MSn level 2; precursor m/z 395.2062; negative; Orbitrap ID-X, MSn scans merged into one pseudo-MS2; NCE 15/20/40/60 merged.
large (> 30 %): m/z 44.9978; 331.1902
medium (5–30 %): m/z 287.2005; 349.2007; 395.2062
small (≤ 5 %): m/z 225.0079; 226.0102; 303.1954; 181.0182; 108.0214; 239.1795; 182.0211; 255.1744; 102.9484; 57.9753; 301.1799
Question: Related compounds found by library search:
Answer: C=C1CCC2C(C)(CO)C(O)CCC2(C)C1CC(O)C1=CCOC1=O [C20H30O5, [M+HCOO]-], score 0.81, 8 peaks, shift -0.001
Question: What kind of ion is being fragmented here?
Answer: [M+HCOO]-
Question: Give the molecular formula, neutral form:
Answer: C20H30O5
Question: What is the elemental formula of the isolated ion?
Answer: C21H31O7-
Question: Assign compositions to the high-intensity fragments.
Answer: 349.2007 C20H29O5-, 331.1902 C20H27O4-, 287.2005 C19H27O2-, 44.9978 CHO2-
Question: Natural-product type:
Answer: Terpenoids / Diterpenoids
Question: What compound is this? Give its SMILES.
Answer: C1CC(=C)C(CC=C2C(=O)OCC2O)C2(C)CCC(O)C(C)(CO)C12
Question: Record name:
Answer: Andrographolide
Question: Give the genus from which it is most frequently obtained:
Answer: Andrographis
